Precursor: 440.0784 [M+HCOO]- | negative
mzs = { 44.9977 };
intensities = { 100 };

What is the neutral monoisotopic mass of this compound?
395.0803
Write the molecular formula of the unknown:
C18H19Cl2N3O3
Which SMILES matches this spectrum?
CCc1nnc(C2CC(O)CN2C(=O)C2CC2c2ccc(Cl)cc2Cl)o1
What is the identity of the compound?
(3R,5R)-1-[2-(2,4-dichlorophenyl)cyclopropanecarbonyl]-5-(5-ethyl-1,3,4-oxadiazol-2-yl)pyrrolidin-3-ol
Instrument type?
Orbitrap ID-X
Collision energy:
NCE 20
